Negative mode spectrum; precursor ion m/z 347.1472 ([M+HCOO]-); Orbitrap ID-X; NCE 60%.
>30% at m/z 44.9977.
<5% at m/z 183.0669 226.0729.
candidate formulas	C14H18N6O2 (-0.4 ppm), C11H22ClF3N4 (+1.6 ppm), C8H24Cl2N8 (-3.6 ppm), C11H19FN6O3 (-4.2 ppm); 15 CHNOPSFCl formulas within 5 ppm
formula	C14H18N6O2
smiles	CCn1nccc1CN(CCO)c1ncnc2onc(C)c12
